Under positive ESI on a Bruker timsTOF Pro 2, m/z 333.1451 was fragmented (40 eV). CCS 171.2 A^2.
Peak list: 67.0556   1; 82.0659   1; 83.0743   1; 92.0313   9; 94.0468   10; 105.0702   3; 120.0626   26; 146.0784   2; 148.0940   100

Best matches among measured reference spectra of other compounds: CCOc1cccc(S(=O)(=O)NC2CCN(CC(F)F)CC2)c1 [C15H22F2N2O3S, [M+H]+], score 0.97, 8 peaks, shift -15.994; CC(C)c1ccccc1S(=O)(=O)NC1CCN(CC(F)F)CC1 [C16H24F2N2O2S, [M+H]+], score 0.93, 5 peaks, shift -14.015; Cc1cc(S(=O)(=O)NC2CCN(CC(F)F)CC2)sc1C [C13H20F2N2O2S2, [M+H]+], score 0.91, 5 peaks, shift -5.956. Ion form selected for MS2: [M+H]+. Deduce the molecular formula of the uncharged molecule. C15H22F2N2O2S. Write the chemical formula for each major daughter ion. 148.0940 C7H12F2N+, 120.0626 C5H8F2N+, 94.0468 C3H6F2N+, 92.0313 C3H4F2N+. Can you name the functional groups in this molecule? tertiary amine, sulfonamide, benzene ring, piperidine. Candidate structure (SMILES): S(=O)(=O)(NC1CCN(CC(F)F)CC1)c1ccccc1CC.
